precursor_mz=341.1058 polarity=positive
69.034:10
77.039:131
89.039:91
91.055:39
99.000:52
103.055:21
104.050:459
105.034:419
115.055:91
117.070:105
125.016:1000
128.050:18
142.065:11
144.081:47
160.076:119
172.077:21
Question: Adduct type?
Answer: [M+H]+
Question: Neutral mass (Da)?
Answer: 340.0979
Question: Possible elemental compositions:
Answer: C19H17ClN2O2 (+2.0 ppm), C17H22ClO3P (-2.9 ppm), C10H21F4N2O2PS (-3.6 ppm), C11H22Cl2N6S (-5.4 ppm); 91 CHNOPSFCl formulas within 10 ppm
Question: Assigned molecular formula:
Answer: C19H17ClN2O2
Question: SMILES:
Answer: O=C(Cc1ccccc1Cl)NCCc1coc(-c2ccccc2)n1
Question: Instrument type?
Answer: Bruker timsTOF Pro 2
Question: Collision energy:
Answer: 60 eV
Question: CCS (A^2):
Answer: 176.7
